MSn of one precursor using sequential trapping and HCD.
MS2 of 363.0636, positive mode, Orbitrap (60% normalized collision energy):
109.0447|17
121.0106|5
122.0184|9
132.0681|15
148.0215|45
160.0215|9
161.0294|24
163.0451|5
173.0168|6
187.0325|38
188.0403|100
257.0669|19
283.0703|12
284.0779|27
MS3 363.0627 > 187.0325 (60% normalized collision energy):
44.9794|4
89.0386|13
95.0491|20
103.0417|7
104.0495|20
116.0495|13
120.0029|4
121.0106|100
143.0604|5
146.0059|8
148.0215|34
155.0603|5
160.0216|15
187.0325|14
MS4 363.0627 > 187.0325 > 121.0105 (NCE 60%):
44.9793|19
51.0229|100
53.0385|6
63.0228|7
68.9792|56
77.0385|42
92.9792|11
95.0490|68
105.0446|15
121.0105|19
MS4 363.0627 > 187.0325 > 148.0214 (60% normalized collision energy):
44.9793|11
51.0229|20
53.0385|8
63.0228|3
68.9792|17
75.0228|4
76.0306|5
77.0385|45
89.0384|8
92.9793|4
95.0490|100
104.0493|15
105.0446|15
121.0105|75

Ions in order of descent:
C17H16FN2O2S2+ -(C7H9FO2S)-> C10H7N2S+ -(C2HN)-> C8H6NS+
{"adduct": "[M+H]+", "formula": "C17H15FN2O2S2", "smiles": "CS(=O)(=O)Nc1ccc(-c2csc(Cc3ccc(F)cc3)n2)cc1"}
